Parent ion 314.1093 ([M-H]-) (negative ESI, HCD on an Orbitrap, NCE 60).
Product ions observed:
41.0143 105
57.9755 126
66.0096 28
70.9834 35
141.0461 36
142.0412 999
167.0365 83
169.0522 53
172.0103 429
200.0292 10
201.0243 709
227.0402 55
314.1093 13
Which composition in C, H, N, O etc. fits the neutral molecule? C15H17N5OS. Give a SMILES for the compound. c1ccc2c(c1)[nH]c1nc(SCCN3CCOCC3)nnc12. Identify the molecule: 3-[(2-morpholin-4-ylethyl)thio]-5H-[1,2,4]triazino[5,6-b]indole.
